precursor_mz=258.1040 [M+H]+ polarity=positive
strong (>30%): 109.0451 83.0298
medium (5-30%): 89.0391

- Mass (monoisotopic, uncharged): 257.0964
- Predicted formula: C14H12FN3O
- Interpreted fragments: 109.0451 C7H6F+; 89.0391 C7H5+
- what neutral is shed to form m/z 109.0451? C7H7N3O
- SMILES: C=C(C)c1nc(C#N)c(NCc2ccc(F)cc2)o1
- MS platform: Bruker timsTOF Pro 2
- Collision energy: 60 eV
- CCS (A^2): 164.2
